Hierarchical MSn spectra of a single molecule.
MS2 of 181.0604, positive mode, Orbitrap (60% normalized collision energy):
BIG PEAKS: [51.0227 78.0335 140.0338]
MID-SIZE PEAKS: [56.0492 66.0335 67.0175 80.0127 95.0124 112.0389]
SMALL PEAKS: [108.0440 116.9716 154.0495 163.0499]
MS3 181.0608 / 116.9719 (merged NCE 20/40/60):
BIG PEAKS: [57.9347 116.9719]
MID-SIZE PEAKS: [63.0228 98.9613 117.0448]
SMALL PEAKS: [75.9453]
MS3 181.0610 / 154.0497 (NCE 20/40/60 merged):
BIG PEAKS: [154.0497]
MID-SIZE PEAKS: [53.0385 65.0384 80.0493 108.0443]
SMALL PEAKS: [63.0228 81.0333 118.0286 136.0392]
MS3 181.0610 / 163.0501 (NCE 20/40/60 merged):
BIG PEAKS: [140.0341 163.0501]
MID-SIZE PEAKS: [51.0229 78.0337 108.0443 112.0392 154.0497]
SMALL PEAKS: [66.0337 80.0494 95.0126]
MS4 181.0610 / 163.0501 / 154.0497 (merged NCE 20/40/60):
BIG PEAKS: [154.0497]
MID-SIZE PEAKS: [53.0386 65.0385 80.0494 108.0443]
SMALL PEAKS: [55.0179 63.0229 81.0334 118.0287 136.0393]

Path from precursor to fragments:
C8H9N2O3+, minus CHN gives C7H8NO3+
C8H9N2O3+, minus H2O gives C8H7N2O2+
adduct	[M+H]+
formula	C8H8N2O3
smiles	CNC(=O)c1ccc(C(=O)O)cn1
